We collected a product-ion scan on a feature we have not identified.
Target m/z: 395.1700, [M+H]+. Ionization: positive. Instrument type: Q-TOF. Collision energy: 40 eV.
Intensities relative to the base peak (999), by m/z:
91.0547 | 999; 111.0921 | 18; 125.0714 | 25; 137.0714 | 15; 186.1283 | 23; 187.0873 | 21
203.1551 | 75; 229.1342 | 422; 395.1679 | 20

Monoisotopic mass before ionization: 394.1617. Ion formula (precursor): C19H22F3N4O2+. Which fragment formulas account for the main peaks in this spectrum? 91.0547 C7H7+. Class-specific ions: 91.0547 = benzyl/tropylium. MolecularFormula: C19H21F3N4O2. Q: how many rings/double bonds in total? 10. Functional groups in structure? tertiary amine; urea; benzene ring; pyrrolidine; trifluoromethyl. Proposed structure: c1cccc(CN2CCC3CN(C(=O)NCc4cc(C(F)(F)F)on4)CC32)c1.
